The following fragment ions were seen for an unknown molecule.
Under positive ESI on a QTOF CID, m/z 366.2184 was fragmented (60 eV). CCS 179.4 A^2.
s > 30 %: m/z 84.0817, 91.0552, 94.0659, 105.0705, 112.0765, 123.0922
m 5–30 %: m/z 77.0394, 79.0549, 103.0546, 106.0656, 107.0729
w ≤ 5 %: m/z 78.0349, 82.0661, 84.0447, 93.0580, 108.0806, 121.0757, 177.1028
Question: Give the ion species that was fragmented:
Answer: [M+H]+
Question: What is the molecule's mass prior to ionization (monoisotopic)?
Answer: 365.2103
Question: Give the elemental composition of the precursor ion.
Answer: C22H28N3O2+
Question: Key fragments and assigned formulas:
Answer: 123.0922 C7H11N2+, 112.0765 C6H10NO+, 105.0705 C8H9+
Question: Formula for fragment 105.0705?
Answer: C8H9+
Question: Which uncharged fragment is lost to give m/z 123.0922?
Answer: C15H17NO2
Question: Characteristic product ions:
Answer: 91.0552 = benzyl/tropylium, 84.0817 = tetrahydropyridinium (piperidine type), 77.0394 = phenyl
Question: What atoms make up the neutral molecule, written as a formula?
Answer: C22H27N3O2
Question: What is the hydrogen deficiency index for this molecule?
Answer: 11
Question: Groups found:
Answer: amide, benzene ring, pyridine, piperidine
Question: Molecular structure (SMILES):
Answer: Cc1cncc(CNC(=O)C2CCN(C(=O)CCc3ccccc3)CC2)c1
